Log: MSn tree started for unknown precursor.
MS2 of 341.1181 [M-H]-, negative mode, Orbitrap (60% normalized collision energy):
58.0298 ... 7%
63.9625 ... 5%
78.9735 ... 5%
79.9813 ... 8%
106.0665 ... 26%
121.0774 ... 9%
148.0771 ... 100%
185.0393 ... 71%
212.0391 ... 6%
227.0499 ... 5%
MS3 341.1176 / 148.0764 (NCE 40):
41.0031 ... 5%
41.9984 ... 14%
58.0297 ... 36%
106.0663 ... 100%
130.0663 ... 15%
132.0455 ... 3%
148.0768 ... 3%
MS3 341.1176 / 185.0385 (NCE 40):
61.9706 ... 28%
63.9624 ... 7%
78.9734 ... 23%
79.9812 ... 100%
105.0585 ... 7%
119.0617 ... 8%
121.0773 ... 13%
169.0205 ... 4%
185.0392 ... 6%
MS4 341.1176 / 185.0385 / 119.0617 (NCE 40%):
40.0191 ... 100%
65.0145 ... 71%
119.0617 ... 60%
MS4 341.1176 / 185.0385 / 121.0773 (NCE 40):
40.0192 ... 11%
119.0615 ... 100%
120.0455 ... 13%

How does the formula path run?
C15H21N2O5S-, minus C6H11NO4S gives C9H10NO-
C15H21N2O5S-, minus C8H12O3 gives C7H9N2O2S-
{"formula": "C15H22N2O5S", "smiles": "CC(=O)Nc1cc(S(=O)(=O)NC(CC(C)C)C(=O)O)ccc1C"}
